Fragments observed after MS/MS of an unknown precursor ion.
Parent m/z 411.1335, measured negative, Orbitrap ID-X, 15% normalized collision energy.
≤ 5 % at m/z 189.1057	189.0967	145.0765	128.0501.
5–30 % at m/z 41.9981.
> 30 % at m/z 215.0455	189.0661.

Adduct [M-H]- -> M = 411.1335 + 1.0073 = 412.1408 Da
Searched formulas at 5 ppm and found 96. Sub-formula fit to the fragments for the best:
C18H17FN8O3 0.0 ppm, 99%
C20H20F4N2O3 -0.6 ppm, 99%
C25H20N2O4 -3.7 ppm, 99%
Tied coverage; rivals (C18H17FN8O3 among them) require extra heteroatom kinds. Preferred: C25H20N2O4, -3.7 ppm, RDBE 17.
Annotated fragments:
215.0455 C11H7N2O3-, loss of C14H12O
189.0661 C10H9N2O2-, loss of C15H10O2
41.9981 CNO-, loss of C24H19NO3; cyanate
Fragments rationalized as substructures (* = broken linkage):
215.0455 *C(=O)NC(CC(=O)O)c1ccc(C#N)cc1
189.0661 *NC(CC(=O)O)c1ccc(C#N)cc1
We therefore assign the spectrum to c1ccc2c(c1)C(COC(=O)NC(CC(=O)O)c1ccc(C#N)cc1)c1ccccc1-2, a compound of formula C25H20N2O4.
